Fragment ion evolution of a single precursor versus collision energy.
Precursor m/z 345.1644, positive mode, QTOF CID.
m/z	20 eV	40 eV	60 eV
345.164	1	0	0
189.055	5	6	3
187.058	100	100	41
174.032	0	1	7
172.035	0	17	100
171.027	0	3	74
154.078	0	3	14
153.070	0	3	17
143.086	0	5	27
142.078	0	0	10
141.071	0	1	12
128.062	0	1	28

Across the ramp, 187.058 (C12H11S+) is the base peak at the low end and 172.035 (C11H8S+) at the high end.
What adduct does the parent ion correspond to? [M+H]+
Which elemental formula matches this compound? C19H24N2O2S
Putative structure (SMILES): Cc1ccc(C(NC(=O)CN2CCOC(C)C2)c2cccs2)cc1
